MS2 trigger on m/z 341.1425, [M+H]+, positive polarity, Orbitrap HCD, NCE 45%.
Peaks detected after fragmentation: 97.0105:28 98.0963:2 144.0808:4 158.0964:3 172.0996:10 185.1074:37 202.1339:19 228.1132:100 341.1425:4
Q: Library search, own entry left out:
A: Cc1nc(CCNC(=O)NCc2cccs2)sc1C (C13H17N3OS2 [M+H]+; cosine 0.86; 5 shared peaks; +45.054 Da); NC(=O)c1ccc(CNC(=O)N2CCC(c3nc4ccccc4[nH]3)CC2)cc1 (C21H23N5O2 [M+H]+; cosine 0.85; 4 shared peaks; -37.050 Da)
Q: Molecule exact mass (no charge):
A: 340.1358
Q: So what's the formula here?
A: C18H20N4OS
Q: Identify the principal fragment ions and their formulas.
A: 228.1132 C13H14N3O+; 185.1074 C12H13N2+; 97.0105 C5H5S+
Q: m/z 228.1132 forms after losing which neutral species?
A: C5H7NS
Q: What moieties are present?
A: urea; benzene ring; thiophene; pyrazole
Q: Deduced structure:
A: Cn1nccc1-c1ccc(CCNC(=O)NCc2cccs2)cc1
